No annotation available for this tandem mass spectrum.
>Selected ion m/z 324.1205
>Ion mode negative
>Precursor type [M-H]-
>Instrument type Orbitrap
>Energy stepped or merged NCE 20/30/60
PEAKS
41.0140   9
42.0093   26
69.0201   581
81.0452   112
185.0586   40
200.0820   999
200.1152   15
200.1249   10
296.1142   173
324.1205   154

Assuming [M-H]-, what neutral mass results? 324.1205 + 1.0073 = 325.1278 Da.
Formula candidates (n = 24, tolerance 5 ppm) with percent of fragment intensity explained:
C12H19ClF3N5 -1.0 ppm, 99%
C10H15F4N7O +1.1 ppm, 99%
C15H15N7O2 -2.9 ppm, 99%
C13H14F3N7 +4.6 ppm, 99%
Both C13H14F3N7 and C15H15N7O2 rationalize the MS/MS pattern to the same extent, and the correct formula is C15H15N7O2 (-2.9 ppm, RDBE 12).
How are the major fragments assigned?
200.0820 C11H10N3O-, loss of C4H4N4O
81.0452 C4H5N2-, loss of C11H9N5O2
69.0201 CHN4-, loss of C14H13N3O2
Conclusion: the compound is Cn1ccnc1C(=O)c1ccc(NC(=O)CCn2cnnn2)cc1, formula C15H15N7O2.
